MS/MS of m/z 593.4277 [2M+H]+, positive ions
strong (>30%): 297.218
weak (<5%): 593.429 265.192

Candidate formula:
C16H28N2O3
Give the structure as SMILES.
COCCC1(CNC(=O)C2(C)CCC(=O)NC2)CCCC1
Which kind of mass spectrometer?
Bruker timsTOF Pro 2
Collision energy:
20 eV
CCS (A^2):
244.8
